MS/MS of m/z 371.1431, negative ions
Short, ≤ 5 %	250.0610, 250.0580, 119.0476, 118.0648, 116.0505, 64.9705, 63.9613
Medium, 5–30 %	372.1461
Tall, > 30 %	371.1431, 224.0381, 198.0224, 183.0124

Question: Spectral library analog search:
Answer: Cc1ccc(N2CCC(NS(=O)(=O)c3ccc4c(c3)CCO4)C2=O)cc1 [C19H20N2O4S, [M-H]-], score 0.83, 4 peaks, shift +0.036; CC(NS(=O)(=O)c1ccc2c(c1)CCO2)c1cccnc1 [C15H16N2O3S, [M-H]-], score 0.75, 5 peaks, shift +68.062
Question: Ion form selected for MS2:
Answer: [M-H]-
Question: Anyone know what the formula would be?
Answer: C20H24N2O3S
Question: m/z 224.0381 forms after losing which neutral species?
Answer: C10H13N
Question: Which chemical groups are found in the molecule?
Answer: tertiary amine; sulfonamide; benzene ring; pyrrolidine
Question: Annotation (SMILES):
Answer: CC1CC(NS(=O)(=O)c2ccc3c(c2)CCO3)CN1Cc1ccccc1
Question: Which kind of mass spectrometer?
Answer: Bruker timsTOF Pro 2
Question: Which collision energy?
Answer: 40 eV
Question: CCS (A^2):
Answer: 194.1
